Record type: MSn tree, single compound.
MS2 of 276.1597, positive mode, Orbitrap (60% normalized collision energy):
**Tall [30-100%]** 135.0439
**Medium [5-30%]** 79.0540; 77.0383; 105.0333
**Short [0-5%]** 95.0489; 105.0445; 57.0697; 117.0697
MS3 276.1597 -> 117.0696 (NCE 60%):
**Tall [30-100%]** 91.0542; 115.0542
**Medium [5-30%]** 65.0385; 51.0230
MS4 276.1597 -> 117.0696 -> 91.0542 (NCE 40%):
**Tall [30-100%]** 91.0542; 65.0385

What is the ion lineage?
C16H22NO3+ -(C7H13NO3)-> C9H9+ -(C2H2)-> C7H7+
Which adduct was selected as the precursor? [M+H]+
Which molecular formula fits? C16H21NO3
Propose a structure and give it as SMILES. C(=Cc1ccc2c(c1)OCO2)CCC(=O)NCC(C)C
